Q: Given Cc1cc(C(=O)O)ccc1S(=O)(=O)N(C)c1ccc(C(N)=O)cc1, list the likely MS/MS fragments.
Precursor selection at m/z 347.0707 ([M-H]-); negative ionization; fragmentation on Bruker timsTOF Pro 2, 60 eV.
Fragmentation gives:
63.964   13 "O2S-", 90.047   100 "C7H6-", 91.056   14 "C7H7-", 104.049   7, 104.053   16, 105.056   14, 106.066   9 "C7H8N-", 106.069   15, 120.046   11 "C7H6NO-", 120.049   6, 134.037   10 "C8H6O2-", 134.041   11, 137.008   23 "C7H5OS-", 149.073   7 "C8H9N2O-", 155.016   12 "C7H7O2S-", 170.030   22 "C7H8NO2S-"
